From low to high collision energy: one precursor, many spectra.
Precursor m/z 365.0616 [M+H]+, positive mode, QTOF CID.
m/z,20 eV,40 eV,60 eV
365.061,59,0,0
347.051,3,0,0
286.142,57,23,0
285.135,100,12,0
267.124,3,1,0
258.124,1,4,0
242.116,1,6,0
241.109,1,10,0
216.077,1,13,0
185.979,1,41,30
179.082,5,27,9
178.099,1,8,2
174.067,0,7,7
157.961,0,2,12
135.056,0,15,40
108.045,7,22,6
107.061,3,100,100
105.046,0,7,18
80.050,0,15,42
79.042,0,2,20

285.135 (C15H17N4O2+) rules the low-energy spectrum, and 107.061 (C6H7N2+) rules the high-energy one.
Q: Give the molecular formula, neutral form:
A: C15H17BrN4O2
Q: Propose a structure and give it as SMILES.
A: CC1Cc2c(C(=O)NCc3ccncc3Br)n[nH]c2C(C)O1
